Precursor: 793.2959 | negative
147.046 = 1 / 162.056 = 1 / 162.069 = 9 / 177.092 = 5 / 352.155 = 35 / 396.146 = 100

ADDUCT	[2M-H]-
NEUTRAL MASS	397.1525
FORMULA	C22H23NO6
FRAGMENTS	396.146 C22H22NO6-; 352.155 C21H22NO4-; 177.092 C11H13O2-; 162.069 C10H10O2-
GROUPS	carboxylic acid, amide, methoxy, benzene ring
SMILES	COc1cc2c(cc1OC)C(CC(=O)O)N(C(=O)c1ccc3c(c1)CCO3)CC2
INSTRUMENT	Bruker timsTOF Pro 2
COLLISION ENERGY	20/40/60 eV combined
CCS	268.1
